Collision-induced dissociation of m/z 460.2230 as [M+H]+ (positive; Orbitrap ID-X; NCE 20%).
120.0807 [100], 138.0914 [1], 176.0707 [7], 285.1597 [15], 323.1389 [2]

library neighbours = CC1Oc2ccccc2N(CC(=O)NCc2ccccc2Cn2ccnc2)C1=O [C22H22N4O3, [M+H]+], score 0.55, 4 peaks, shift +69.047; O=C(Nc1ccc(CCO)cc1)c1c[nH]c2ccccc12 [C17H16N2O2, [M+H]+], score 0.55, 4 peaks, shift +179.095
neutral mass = 459.2158
formula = C27H29N3O4
diagnostic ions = 120.0807 = phenylalanine immonium
smiles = CCOc1ccc(NC(=O)C(Cc2ccccc2)NC(=O)CNC(=O)c2ccc(C)cc2)cc1
